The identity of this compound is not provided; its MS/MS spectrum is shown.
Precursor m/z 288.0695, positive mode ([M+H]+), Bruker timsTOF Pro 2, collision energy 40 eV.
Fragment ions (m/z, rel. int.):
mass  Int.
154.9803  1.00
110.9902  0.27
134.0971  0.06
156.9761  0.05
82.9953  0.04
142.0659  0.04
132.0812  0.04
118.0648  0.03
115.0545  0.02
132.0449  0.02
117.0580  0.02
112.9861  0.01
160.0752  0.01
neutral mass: 287.0616
precursor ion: C15H14NO3S+
fragments: 154.9803 C6H3O3S+, 142.0659 C10H8N+, 134.0971 C9H12N+, 110.9902 C5H3OS+, 82.9953 C4H3S+
formula: C15H13NO3S
rdbe: 10
groups: carboxylic acid; amide; benzene ring; thiophene
smiles: CC1CN(C(=O)c2ccc(C(=O)O)s2)c2ccccc21
